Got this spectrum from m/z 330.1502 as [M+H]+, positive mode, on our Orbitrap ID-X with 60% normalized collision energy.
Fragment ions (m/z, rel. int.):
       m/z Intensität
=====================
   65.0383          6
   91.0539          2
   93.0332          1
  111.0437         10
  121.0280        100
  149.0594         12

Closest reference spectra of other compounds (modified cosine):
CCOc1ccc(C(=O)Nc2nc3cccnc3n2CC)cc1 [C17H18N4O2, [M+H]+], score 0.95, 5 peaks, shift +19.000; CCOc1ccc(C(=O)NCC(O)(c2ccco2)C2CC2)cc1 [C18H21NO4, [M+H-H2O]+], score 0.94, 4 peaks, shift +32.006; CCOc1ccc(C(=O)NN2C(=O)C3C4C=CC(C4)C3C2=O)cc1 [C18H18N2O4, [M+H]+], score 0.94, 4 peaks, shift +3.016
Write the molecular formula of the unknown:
C19H20FNO3
Best-matching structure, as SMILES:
CCOc1ccc(C(=O)N2CCOC(c3cccc(F)c3)C2)cc1
